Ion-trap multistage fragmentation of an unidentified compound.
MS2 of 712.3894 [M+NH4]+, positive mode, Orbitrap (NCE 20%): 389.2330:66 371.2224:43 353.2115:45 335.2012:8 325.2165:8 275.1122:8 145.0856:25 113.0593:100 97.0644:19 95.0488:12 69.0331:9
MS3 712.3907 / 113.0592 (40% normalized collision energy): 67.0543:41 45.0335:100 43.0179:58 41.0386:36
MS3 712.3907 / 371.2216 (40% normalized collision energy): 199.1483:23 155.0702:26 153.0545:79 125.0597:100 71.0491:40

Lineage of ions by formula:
C36H58NO13+, minus C30H49NO11 gives C6H9O2+
C36H58NO13+, minus C13H27NO9 gives C23H31O4+
FORMULA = C36H54O13
SMILES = C12(O)CCC(C3=CC(=O)OC3)C1(C)CCC1C2CCC2CC(OC3CC(OC)C(OC4OC(CO)C(O)C(O)C4O)C(C)O3)CCC21C=O
NAME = Boivinide c
REPORTED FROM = Strophanthus boivinii
